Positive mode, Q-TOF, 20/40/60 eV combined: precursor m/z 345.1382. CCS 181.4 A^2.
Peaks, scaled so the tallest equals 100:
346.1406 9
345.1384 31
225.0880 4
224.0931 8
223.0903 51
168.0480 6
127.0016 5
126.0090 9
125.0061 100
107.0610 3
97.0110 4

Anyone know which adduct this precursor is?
[M+H]+
What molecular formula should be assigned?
C17H20N4O2S
Connectivity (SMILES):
Cc1ccc(C(=O)N2CCN(CC(=O)Nc3ccncc3)CC2)s1
